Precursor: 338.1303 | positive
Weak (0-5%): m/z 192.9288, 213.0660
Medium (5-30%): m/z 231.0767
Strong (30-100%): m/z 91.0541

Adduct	[M+H]+
Formula	C19H16FN3O2
Fragments	91.0541 C7H7+
Diagnostic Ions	91.0541 = benzyl/tropylium
Rdbe	13
Smiles	CN(C(=O)c1ccc(=O)n(Cc2ccccc2)n1)c1ccc(F)cc1
Instrument	Orbitrap ID-X
Collision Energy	NCE 30%
